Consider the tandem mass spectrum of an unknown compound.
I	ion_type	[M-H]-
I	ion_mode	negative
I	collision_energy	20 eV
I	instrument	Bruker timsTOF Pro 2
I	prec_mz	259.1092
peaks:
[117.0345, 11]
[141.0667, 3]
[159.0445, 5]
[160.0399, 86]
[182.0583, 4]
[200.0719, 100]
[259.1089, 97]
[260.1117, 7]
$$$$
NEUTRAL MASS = 260.1161
PRECURSOR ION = C14H15N2O3-
FRAGMENTS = 200.0719 C12H10NO2-, 160.0399 C9H6NO2-, 141.0667 C6H9N2O2-, 117.0345 C8H5O-
FORMULA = C14H16N2O3
RDBE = 8
GROUPS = amide; benzene ring; furan
SMILES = CC(C)(CC(N)=O)NC(=O)c1coc2ccccc12
